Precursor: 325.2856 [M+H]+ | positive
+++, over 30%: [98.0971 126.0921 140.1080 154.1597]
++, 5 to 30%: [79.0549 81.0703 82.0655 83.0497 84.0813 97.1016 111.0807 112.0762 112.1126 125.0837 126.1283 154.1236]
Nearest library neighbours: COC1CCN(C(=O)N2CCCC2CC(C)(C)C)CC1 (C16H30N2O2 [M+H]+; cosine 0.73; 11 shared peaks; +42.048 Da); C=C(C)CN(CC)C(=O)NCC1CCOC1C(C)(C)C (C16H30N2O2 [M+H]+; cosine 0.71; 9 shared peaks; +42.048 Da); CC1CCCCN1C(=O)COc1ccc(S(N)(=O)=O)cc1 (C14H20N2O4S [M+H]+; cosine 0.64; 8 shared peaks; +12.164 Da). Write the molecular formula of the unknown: C19H36N2O2. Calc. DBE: 3. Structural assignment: COCC1(CCNC(=O)N2CCC(CC(C)(C)C)C2(C)C)CC1. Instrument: Bruker timsTOF Pro 2. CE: 60 eV. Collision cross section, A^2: 185.5.
